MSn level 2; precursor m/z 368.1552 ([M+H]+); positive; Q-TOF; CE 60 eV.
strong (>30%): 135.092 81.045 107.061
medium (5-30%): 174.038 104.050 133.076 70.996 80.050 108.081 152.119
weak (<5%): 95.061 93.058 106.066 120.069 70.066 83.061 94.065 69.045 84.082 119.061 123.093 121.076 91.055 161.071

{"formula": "C19H21N5OS", "smiles": "O=C(NCc1csc(-c2ccccc2)n1)N1CCCCC1c1cc[nH]n1"}
